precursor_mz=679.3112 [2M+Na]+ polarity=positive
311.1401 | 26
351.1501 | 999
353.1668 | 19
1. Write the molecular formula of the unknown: C16H22F2N2O3
2. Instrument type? Bruker timsTOF Pro 2
3. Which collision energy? stepped 20/40/60 eV
4. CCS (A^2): 261.3
